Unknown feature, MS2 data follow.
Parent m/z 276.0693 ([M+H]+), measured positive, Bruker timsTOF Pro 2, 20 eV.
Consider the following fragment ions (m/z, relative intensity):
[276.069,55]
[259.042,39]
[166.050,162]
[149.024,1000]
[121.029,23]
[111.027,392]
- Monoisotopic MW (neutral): 275.0616
- Looking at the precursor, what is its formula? C14H14NO3S+
- Assign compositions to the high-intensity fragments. 259.042 C14H11O3S+, 166.050 C8H8NO3+, 149.024 C8H5O3+, 111.027 C6H7S+
- The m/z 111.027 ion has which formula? C6H7S+
- Detected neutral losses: H3N (ammonia) to 259.042
- Deduce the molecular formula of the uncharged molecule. C14H13NO3S
- What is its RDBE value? 9
- What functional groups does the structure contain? carboxylic acid, amide, benzene ring, thiophene
- Top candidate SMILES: O=C(O)c1cccc(C(=O)NCCc2ccsc2)c1
